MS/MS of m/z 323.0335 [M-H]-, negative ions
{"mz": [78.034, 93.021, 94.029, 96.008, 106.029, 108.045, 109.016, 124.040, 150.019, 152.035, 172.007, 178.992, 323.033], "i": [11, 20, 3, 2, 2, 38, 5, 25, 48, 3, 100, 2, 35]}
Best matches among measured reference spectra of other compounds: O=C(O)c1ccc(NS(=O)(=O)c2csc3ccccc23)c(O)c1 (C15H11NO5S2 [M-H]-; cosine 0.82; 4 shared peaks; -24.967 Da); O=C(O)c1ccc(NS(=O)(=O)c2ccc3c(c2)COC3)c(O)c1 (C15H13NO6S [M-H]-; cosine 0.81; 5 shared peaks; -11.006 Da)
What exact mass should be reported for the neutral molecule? 324.0416
What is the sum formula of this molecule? C13H12N2O6S
Label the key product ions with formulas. 172.007 C6H6NO3S-, 152.035 C7H6NO3-, 150.019 C7H4NO3-, 124.040 C6H6NO2-, 108.045 C6H6NO-, 94.029 C5H4NO-, 93.021 C5H3NO-, 78.034 C5H4N-
Determine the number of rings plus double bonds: 9
Identify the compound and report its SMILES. COc1cncc(S(=O)(=O)Nc2ccc(C(=O)O)cc2O)c1
Instrument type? Orbitrap ID-X
Energy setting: NCE 20/30/60 merged
